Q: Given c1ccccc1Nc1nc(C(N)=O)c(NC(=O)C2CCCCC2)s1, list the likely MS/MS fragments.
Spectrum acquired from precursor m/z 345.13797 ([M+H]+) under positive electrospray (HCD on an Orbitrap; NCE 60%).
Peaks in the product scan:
236.04915 24 C10H10N3O2S+
219.02272 3 C10H7N2O2S+
218.03870 6 C10H8N3OS+
191.02742 6
190.04350 27 C9H8N3S+
173.01695 14 C9H5N2S+
163.03245 8
148.02155 3
146.07124 9
136.02156 8
104.04937 11
83.08540 100 C6H11+
83.04900 2 C5H7O+
69.97452 7
69.03337 8 C4H5O+
55.05419 71 C4H7+
